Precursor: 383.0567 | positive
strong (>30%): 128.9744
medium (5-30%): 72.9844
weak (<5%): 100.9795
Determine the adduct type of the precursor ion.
[M+H]+
Give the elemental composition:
C17H16Cl2N2O4
Connectivity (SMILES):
O=C(c1ccc(Cl)o1)N1CC2CCCN(C(=O)c3ccc(Cl)o3)C2C1
MS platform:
Bruker timsTOF Pro 2
Which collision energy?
60 eV
CCS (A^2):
183.2
